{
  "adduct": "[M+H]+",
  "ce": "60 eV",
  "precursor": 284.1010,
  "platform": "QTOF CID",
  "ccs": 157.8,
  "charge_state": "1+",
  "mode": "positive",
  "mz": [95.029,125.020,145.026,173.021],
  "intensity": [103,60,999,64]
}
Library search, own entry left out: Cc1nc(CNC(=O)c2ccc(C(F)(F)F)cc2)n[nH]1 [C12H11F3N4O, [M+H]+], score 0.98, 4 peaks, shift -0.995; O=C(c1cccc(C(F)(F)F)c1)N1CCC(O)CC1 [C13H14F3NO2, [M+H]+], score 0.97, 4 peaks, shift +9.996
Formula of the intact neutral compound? C13H12F3N3O
Peak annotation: 173.021 C8H4F3O+, 145.026 C7H4F3+, 125.020 C7H3F2+
SMILES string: Cc1cc(NC(=O)c2ccccc2C(F)(F)F)n(C)n1
